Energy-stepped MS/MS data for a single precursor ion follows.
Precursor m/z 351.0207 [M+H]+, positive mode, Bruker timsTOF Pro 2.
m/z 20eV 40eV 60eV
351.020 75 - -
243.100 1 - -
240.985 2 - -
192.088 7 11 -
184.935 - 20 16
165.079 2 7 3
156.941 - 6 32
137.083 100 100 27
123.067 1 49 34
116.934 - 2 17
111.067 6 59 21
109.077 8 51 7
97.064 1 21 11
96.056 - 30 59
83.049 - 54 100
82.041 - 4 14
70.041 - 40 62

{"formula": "C12H11BrN6O2", "smiles": "CN1Cc2nncn2CC1c1nc(-c2ccc(Br)o2)no1"}
